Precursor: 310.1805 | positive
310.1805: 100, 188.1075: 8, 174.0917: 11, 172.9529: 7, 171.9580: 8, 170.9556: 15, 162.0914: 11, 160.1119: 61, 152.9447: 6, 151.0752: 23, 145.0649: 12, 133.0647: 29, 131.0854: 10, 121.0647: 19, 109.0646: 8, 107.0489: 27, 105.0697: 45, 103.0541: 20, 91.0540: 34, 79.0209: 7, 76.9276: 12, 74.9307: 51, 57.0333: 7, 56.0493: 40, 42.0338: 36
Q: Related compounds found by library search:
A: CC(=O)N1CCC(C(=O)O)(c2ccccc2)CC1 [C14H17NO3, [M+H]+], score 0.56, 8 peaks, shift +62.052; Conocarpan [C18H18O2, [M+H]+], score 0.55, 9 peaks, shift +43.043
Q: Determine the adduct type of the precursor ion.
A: [M+H-H2O]+
Q: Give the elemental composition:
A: C20H25NO3
Q: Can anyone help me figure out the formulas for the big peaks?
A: 160.1119 C11H14N+; 105.0697 C8H9+; 56.0493 C3H6N+
Q: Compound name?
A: Traxoprodil
Q: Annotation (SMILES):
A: CC(C(O)c1ccc(O)cc1)N1CCC(O)(c2ccccc2)CC1
Q: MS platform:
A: Orbitrap ID-X
Q: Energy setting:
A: stepped or merged NCE 20/45/60
